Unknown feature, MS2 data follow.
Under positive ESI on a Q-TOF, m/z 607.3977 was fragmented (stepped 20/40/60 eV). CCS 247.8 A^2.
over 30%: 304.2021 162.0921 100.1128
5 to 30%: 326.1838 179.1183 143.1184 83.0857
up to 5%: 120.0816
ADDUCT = [2M+H]+
NEUTRAL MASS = 303.1947
PRECURSOR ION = C34H51N6O4+
FORMULA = C17H25N3O2
RDBE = 7
NAME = N-(3-{1-[(cyclohexylcarbamoyl)amino]ethyl}phenyl)acetamide
SMILES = CC(=O)Nc1cccc(C(C)NC(=O)NC2CCCCC2)c1
